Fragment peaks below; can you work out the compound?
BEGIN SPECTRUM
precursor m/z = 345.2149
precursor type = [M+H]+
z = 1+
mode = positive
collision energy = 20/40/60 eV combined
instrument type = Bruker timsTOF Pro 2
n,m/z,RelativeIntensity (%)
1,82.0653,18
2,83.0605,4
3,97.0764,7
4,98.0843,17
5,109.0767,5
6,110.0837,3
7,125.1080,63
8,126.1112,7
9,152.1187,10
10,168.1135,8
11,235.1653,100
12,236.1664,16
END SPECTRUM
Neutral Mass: 344.2073
Formula: C16H24N8O
Rdbe: 9
Groups: tertiary amine, piperazine
Smiles: CC(c1nc(C2CC2)no1)N1CCN(Cc2nnnn2C2CC2)CC1
